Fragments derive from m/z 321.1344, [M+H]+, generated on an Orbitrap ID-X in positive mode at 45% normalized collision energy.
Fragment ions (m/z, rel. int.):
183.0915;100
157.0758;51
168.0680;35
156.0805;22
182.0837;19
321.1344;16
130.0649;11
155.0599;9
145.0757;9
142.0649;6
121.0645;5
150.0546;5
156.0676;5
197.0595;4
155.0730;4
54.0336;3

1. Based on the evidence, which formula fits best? C18H16N4O2
2. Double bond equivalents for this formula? 13
3. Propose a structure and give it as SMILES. c1(N2CC(Oc3ccnc(C(N)=O)c3)C2)ccnc2ccccc12
